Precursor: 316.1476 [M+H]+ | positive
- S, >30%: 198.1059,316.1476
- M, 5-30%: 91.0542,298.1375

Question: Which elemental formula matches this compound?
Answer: C17H21N3OS
Question: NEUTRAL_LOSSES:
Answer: H2O (water) to 298.1375
Question: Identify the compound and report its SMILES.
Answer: CCc1nnc(C2CCN(C(=O)Cc3ccccc3)CC2)s1
Question: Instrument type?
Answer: Orbitrap ID-X
Question: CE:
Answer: NCE 20
